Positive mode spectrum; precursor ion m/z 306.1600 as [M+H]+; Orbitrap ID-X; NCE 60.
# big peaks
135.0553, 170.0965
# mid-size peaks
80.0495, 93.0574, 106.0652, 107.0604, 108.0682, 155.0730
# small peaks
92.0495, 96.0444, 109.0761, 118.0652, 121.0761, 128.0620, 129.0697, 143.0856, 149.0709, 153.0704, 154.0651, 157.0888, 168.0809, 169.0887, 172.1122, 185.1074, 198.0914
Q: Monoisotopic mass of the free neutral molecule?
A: 305.1528
Q: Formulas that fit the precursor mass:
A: C19H19N3O (-0.3 ppm), C9H17F2N9O (+1.0 ppm), C11H21ClFN7 (-1.2 ppm), C16H20FN3O2 (-4.0 ppm); 11 CHNOPSFCl formulas within 5 ppm
Q: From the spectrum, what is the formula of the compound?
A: C19H19N3O
Q: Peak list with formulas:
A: 170.0965 C12H12N+, 155.0730 C11H9N+, 135.0553 C7H7N2O+, 107.0604 C6H7N2+, 93.0574 C6H7N+
Q: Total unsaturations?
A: 12
Q: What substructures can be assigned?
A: amide; benzene ring; pyridine
Q: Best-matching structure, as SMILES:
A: Cc1ccc(-n2cccc2CC(=O)NCc2ccncc2)cc1
Q: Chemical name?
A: 2-[1-(4-METHYLPHENYL)-1H-PYRROL-2-YL]-N-[(PYRIDIN-4-YL)METHYL]ACETAMIDE
